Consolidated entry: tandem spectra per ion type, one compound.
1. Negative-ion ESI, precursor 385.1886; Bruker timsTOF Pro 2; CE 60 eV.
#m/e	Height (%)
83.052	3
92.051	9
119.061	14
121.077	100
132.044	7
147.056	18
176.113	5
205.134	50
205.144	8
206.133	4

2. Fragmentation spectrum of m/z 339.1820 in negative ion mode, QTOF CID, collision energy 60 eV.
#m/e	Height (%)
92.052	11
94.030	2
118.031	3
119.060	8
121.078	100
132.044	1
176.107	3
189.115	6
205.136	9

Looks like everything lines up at 340.1904 from 385.1886 as [M+HCOO]-, 340.1893 from 339.1820 as [M-H]- neutral.
FORMULA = C19H24N4O2
FRAGMENTS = from the [M-H]- precursor, 205.136 C12H17N2O-, 121.078 C7H9N2-, 119.060 C7H7N2-, 118.031 C7H4NO-, 92.052 C6H6N-
SMILES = CC(C)CC(=O)Nc1cccc(CNC(=O)NCc2cccnc2)c1
